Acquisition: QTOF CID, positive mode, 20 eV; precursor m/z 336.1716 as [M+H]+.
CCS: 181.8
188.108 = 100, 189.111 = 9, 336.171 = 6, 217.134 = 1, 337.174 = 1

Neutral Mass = 335.1634
Formula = C20H21N3O2
Rdbe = 12
Groups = lactam, secondary amine, benzene ring
Smiles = O=C1CCCN1CC(NCc1nc2ccccc2o1)c1ccccc1
